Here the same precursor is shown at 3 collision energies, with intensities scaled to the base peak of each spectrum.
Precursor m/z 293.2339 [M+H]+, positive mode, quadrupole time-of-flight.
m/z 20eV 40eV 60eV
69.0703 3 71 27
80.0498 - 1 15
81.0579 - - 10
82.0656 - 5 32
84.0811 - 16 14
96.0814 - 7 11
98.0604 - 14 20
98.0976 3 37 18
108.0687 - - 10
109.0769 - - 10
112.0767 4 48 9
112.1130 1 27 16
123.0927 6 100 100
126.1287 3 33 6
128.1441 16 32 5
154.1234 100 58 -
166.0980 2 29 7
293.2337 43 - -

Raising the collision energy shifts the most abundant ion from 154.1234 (C9H16NO+) to 123.0927 (C7H11N2+).
Fragments: 166.0980 C8H12N3O+, 154.1234 C9H16NO+, 128.1441 C8H18N+, 126.1287 C8H16N+, 123.0927 C7H11N2+, 112.1130 C7H14N+, 112.0767 C6H10NO+, 108.0687 C6H8N2+
Formula: C16H28N4O
Smiles: Cc1c(CCNC(=O)N2CCC(C)CC(C)C2)cnn1C
